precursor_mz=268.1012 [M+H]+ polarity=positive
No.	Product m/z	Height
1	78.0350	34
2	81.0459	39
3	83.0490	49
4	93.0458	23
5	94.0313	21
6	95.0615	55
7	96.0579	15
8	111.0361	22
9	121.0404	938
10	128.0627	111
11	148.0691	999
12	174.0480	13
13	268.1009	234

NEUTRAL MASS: 267.0932
CANDIDATE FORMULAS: C10H18FNO4S (-0.5 ppm), C11H11F2N5O (+2.8 ppm), C9H16F2N3O2P (-3.4 ppm), C12H20Cl2FN (-6.6 ppm), C7H18N5O2PS (+7.6 ppm); 18 CHNOPSFCl formulas within 10 ppm
FORMULA: C11H11F2N5O
FRAGMENTS: 148.0691 C5H8F2N3+, 121.0404 C6H5N2O+
NAME: 3-[1-(2,2-difluoroethyl)-1H-pyrazol-3-yl]-1-(pyridin-3-yl)urea
SMILES: O=C(Nc1cccnc1)Nc1ccn(CC(F)F)n1
INSTRUMENT: Bruker timsTOF Pro 2
COLLISION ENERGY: stepped 20/40/60 eV
CCS: 158.0
